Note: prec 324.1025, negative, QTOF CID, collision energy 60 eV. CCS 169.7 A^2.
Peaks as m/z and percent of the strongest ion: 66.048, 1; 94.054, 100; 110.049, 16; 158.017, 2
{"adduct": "[M-H]-", "neutral_mass": "325.1096", "precursor_ion": "C14H18N3O4S-", "fragments": "94.054 C5H6N2-", "formula": "C14H19N3O4S", "rdbe": "7", "groups": "methoxy, aniline nitrogen, sulfonamide, benzene ring, pyrazole", "smiles": "COc1ccc(N(C)S(=O)(=O)c2c(C)n[nH]c2C)c(OC)c1"}
